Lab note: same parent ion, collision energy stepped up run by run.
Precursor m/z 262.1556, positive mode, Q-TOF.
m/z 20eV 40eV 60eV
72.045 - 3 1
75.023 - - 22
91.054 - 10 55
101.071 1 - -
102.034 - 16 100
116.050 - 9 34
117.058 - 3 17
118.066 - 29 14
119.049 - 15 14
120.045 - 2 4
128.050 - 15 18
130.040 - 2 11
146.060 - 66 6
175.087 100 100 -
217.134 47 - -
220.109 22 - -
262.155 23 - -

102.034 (C7H4N+) becomes the base peak at high energy, while 175.087 (C10H11N2O+) holds that role at low energy.
Which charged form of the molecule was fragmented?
[M+H]+
Product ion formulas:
220.109 C11H14N3O2+; 217.134 C13H17N2O+; 175.087 C10H11N2O+; 146.060 C9H8NO+; 128.050 C9H6N+; 119.049 C8H7O+; 118.066 C8H8N+; 117.058 C8H7N+
Give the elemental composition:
C14H19N3O2
Which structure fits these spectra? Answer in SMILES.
CC(C)N(CCOc1ccc(C#N)cc1)CC(N)=O
